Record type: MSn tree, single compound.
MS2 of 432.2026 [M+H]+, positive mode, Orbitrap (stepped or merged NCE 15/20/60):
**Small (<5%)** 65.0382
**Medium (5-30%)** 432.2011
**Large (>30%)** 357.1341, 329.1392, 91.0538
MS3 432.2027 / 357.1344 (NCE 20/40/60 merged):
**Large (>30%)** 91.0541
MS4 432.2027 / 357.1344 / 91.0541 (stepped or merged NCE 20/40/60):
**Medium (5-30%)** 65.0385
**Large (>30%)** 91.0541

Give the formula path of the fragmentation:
C24H26N5O3+, minus C3H9NO gives C21H17N4O2+, minus C14H10N4O2 gives C7H7+
{"formula": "C24H25N5O3", "smiles": "COCCNC(=O)Cc1c(C)n(Cc2ccccc2)c2nc(-c3ccccc3)nn2c1=O", "name": "2-{4-BENZYL-5-METHYL-7-OXO-2-PHENYL-4H,7H-[1,2,4]TRIAZOLO[1,5-A]PYRIMIDIN-6-YL}-N-(2-METHOXYETHYL)ACETAMIDE"}
